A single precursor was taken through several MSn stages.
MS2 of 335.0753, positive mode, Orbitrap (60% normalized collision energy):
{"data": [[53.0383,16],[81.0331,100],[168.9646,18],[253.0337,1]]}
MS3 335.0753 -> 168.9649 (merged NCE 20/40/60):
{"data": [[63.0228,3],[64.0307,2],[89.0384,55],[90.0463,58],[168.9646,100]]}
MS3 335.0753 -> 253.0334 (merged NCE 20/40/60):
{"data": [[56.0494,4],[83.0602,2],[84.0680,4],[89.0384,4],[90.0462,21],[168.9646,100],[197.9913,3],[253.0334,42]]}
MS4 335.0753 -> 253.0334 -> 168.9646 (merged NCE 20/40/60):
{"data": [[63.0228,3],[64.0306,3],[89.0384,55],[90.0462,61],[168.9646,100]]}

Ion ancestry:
C16H20BrN2O+ -(C9H14N2O)-> C7H6Br+
C16H20BrN2O+ -(C5H6O)-> C11H14BrN2+ -(C4H8N2)-> C7H6Br+
Adduct	[M+H]+
Formula	C16H19BrN2O
Smiles	Brc1ccccc1CN1CCN(Cc2ccco2)CC1
